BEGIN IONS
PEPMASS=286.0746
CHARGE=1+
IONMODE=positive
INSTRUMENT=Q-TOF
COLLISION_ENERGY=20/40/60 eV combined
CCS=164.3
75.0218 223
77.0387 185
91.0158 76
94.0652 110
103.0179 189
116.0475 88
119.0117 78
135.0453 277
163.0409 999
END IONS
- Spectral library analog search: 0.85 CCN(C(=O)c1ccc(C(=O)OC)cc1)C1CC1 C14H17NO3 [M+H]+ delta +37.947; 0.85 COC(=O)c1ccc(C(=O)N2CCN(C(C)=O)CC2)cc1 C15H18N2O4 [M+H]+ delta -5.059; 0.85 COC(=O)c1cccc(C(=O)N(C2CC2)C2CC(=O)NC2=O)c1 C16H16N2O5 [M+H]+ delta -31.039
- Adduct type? [M+H]+
- Which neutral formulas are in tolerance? C12H15NO5S (+0.8 ppm), C11H13FN3O3P (-1.9 ppm), C14H12N3O2P (+2.1 ppm), C9H16FNO6S (-3.2 ppm), C10H12ClF4N3 (+6.1 ppm); 36 CHNOPSFCl formulas within 10 ppm
- Empirical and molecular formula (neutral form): C12H15NO5S
- Precursor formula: C12H16NO5S+
- Substance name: methyl 4-[(2-methanesulfonylethyl)carbamoyl]benzoate
- Deduced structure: COC(=O)c1ccc(C(=O)NCCS(C)(=O)=O)cc1
